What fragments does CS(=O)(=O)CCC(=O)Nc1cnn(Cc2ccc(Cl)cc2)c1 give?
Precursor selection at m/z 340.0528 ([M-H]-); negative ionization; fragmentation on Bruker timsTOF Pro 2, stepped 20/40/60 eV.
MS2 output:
63.963	31
78.987	100
108.021	18
132.997	22
215.036	3
340.054	95
Ion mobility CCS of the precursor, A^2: 184.9
